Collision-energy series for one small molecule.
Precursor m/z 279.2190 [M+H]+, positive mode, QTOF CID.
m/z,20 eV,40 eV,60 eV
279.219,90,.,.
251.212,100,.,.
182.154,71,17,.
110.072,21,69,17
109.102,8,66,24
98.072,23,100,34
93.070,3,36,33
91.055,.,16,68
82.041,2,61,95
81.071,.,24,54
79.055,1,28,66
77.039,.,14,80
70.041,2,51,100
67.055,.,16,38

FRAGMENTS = 182.154 C11H20NO+; 110.072 C5H8N3+; 109.102 C8H13+; 98.072 C4H8N3+; 93.070 C7H9+; 91.055 C7H7+; 82.041 C3H4N3+; 81.071 C6H9+
FORMULA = C15H26N4O
SMILES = CCn1nncc1CNC1CCC2(CCOCC2)CC1
NAME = N-[(1-ethyl-1H-1,2,3-triazol-5-yl)methyl]-3-oxaspiro[5.5]undecan-9-amine
